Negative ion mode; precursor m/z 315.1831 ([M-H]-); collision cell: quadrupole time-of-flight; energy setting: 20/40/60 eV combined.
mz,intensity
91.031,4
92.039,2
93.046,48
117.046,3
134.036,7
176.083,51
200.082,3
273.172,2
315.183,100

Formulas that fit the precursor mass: C17H24N4O2 (+1.4 ppm), C16H28O6 (+5.7 ppm), C15H23F3N4 (+9.2 ppm), C13H20N10 (+9.9 ppm), C17H29FO2S (+10.0 ppm); 19 CHNOPSFCl formulas within 10 ppm. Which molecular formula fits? C17H24N4O2. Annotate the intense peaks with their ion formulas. 176.083 C9H10N3O-, 134.036 C6H4N3O-, 93.046 C5H5N2-. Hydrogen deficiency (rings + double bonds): 8. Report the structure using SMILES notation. C=CCNC(=O)c1ccc(NC2CC(=O)N(C(C)(C)C)C2)nc1.
